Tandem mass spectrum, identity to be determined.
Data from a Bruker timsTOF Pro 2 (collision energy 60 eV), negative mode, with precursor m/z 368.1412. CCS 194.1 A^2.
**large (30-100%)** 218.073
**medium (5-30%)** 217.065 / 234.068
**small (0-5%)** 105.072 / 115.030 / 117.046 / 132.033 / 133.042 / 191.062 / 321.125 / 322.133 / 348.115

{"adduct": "[M-H]-", "neutral_mass": "369.1477", "precursor_ion": "C23H18N3O2-", "fragments": "234.068 C14H8N3O-, 218.073 C14H8N3-", "formula": "C23H19N3O2", "rdbe": "16", "groups": "amide; phenol; benzene ring", "smiles": "Cc1cccc(C(=O)Nc2ccccc2-c2nc3ccccc3nc2O)c1C"}
